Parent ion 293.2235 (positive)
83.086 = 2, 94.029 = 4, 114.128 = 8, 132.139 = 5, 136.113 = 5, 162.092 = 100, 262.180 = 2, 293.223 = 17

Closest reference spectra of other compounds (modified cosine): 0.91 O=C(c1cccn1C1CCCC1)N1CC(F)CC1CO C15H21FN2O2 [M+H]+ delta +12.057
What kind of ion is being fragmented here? [M+H]+
Which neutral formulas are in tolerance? C16H33ClO2 (-2.3 ppm), C17H28N2O2 (+3.9 ppm), C12H26F2N6 (-8.5 ppm), C10H25FN8O (+9.2 ppm); 10 CHNOPSFCl formulas within 10 ppm
Formula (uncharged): C17H28N2O2
DBE: 5
functional_groups: amide, alcohol
Give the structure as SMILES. CC(C)CC(CO)N(C)C(=O)c1cccn1C1CCCC1
MS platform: Bruker timsTOF Pro 2
Energy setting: 20 eV
